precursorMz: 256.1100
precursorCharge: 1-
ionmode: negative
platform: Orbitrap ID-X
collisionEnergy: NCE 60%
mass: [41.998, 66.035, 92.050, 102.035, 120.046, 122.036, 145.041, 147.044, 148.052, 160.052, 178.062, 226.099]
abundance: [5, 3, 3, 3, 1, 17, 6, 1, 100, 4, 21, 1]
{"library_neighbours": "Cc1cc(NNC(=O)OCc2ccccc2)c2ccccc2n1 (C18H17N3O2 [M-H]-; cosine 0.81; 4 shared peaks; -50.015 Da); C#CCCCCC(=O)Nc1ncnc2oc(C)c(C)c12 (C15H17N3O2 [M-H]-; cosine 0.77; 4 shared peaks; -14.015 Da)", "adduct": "[M-H]-", "candidate_formulas": "C12H20NO3P (-3.1 ppm), C14H15N3O2 (+3.3 ppm), C13H20ClNO2 (-3.8 ppm); 8 CHNOPSFCl formulas within 5 ppm", "formula": "C14H15N3O2", "diagnostic_ions": "41.998 = cyanate", "smiles": "O=C(Nc1cc(C2CCCO2)n[nH]1)c1ccccc1"}
